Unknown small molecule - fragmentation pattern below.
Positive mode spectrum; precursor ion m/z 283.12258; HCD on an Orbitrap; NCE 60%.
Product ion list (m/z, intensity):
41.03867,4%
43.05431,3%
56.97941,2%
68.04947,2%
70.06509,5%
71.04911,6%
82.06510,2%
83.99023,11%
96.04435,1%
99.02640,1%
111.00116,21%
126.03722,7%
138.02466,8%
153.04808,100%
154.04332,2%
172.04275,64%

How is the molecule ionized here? [M+H]+. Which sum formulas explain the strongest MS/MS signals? 153.04808 C7H9N2S+, 111.00116 C4H3N2S+, 83.99023 C3H2NS+. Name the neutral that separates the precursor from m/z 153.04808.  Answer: C5H10N2O2. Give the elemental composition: C12H18N4O2S. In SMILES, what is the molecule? NC(=O)N1CCC(NC(=O)c2csc(C(C)C)n2)C1.
